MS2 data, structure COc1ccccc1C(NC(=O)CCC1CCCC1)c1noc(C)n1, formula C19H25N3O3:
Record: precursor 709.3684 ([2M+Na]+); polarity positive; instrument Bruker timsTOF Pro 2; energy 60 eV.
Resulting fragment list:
136.0761	65
260.1642	2
282.1469	11
366.1792	100
